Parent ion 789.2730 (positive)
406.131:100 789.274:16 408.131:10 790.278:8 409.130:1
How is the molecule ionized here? [2M+Na]+
Best-fit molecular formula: C19H21N5O2S
Instrument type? Bruker timsTOF Pro 2
CE: 20 eV
CCS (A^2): 259.5
